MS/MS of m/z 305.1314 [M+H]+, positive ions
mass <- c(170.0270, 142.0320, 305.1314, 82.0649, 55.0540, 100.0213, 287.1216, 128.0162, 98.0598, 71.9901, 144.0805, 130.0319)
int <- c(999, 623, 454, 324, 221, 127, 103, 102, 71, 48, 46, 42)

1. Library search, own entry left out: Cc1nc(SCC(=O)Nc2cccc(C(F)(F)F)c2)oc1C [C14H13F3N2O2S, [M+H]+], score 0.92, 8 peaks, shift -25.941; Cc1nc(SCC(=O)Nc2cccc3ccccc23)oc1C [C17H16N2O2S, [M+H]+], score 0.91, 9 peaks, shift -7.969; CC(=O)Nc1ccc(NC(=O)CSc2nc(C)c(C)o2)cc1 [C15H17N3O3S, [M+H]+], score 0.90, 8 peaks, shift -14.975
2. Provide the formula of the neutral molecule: C16H20N2O2S
3. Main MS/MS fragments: 287.1216 C16H19N2OS+; 170.0270 C7H8NO2S+; 142.0320 C6H8NOS+; 128.0162 C5H6NOS+; 100.0213 C4H6NS+
4. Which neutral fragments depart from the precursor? H2O (water) to 287.1216
5. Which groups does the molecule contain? amide, thioether, benzene ring
6. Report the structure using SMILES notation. CCc1cccc(C)c1NC(=O)CSc1nc(C)c(C)o1
7. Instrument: Orbitrap ID-X, MSn scans merged into one pseudo-MS2
8. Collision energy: merged NCE 20/30/40/60
